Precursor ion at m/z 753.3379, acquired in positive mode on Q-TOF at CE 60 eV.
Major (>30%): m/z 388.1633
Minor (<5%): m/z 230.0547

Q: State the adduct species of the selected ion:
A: [2M+Na]+
Q: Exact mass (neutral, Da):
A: 365.1739
Q: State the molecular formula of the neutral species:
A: C21H23N3O3
Q: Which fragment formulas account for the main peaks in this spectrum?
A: 388.1633 C21H23N3NaO3+
Q: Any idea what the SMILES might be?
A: c12c(C(=O)NC3CCC(C)(C)c4ccccc43)c(C)oc1ncn(C)c2=O
